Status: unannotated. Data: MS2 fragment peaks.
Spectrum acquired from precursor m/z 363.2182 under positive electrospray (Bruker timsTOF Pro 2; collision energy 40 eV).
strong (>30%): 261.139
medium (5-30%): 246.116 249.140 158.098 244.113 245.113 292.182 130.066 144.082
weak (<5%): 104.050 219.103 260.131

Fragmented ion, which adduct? [M+H]+. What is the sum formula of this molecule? C22H26N4O. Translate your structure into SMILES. CCNC(=O)N(C)Cc1cn(-c2ccccc2)nc1-c1ccc(C)c(C)c1.
